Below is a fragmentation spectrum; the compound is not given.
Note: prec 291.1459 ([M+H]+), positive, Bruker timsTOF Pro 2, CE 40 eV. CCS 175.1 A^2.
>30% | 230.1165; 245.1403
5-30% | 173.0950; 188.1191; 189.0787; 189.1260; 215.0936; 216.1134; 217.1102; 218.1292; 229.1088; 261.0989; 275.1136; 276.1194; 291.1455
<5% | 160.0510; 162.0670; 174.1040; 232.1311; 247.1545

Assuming [M+H]+, subtracting the adduct gives 291.1459 - 1.0073 = 290.1386 Da for the neutral.
Tolerance 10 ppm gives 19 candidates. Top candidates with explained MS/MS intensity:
C11H19FN4O4 -1.4 ppm, 89%
C14H18N4O3 +2.5 ppm, 97%
C12H23N2O4P -3.2 ppm, 87%
C8H19N8O2P +6.1 ppm, 98%
Result: C14H18N4O3 (+2.5 ppm, RDBE 8). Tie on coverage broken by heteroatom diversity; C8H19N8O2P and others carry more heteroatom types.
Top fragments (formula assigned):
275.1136 C13H15N4O3+, loss of CH4
245.1403 C13H17N4O+, loss of formic acid (or H2O + CO) (CH2O2)
229.1088 C12H13N4O+, loss of C2H6O2
215.0936 C11H11N4O+, loss of C3H8O2
188.1191 C11H14N3+, loss of C3H5NO3
Structural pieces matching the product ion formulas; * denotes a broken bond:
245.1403 *CNC(=O)c1cnc2c(c1)c(C(C)(C)C)nn2C
229.1088 *NC(=O)c1cnc2c(c1)c(C(C)(C)C)nn2C
188.1191 *c1cnc2c(c1)c(C(C)(C)C)nn2C
The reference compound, Cn1nc(C(C)(C)C)c2cc(C(=O)NCC(=O)O)cnc21, has the formula C14H18N4O3.
